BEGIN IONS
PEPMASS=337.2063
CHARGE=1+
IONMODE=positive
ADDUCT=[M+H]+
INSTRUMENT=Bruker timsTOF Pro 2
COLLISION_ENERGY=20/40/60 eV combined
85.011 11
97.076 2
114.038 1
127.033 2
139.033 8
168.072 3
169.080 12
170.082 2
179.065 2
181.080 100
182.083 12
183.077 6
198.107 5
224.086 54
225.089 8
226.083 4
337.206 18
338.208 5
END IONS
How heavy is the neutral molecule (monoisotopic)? 336.1984
Formula, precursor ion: C17H29N4OS+
MS2 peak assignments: 224.086 C10H14N3OS+, 181.080 C9H13N2S+, 169.080 C8H13N2S+
Determine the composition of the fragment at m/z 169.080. C8H13N2S+
What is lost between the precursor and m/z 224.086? C7H15N
What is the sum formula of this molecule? C17H28N4OS
How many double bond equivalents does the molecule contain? 6
Please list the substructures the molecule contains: aniline nitrogen; urea; pyrrolidine; thiazole
Identify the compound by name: 1-(3-methylcyclohexyl)-3-{2-[2-(pyrrolidin-1-yl)-1,3-thiazol-4-yl]ethyl}urea
Annotation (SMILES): C1CCN(c2nc(CCNC(=O)NC3CCCC(C)C3)cs2)C1
